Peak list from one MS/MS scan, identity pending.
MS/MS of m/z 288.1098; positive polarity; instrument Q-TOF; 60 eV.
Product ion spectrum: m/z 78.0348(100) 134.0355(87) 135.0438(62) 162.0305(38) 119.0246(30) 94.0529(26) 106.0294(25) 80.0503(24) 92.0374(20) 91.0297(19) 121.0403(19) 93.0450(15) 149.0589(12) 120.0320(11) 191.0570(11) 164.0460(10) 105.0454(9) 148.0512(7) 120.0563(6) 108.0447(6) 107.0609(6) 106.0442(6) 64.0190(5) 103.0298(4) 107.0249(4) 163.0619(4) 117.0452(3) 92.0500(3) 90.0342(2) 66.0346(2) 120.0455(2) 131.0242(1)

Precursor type [M+H]+; M(neutral) = 288.1098 - 1.0073 = 287.1025 Da.
Against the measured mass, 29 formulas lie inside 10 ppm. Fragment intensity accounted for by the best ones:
C10H14FN5O4 -1.6 ppm, 91%
C13H13N5O3 +2.4 ppm, 99%
C11H18N3O4P -3.4 ppm, 90%
C8H14ClN9O +5.4 ppm, 99%
C10H17N5O3S -9.4 ppm, 91%
Result: C13H13N5O3 (+2.4 ppm, RDBE 10). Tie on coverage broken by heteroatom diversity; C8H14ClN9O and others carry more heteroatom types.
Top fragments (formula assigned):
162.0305 C7H4N3O2+, loss of C6H10N2O
134.0355 C6H4N3O+, loss of C7H10N2O2
119.0246 C6H3N2O+, loss of C7H11N3O2
106.0294 C6H4NO+, loss of C7H10N4O2
94.0529 C5H6N2+, loss of C8H8N3O3
92.0374 C5H4N2+, loss of C8H10N3O3
91.0297 C5H3N2+, loss of C8H11N3O3
80.0503 C5H6N+, loss of C8H8N4O3
78.0348 C5H4N+, loss of C8H10N4O3
Annotation: O=C(c1ccc2n[nH]c(=O)n2c1)N1CC(=O)N(C2CC2)C1, C13H13N5O3
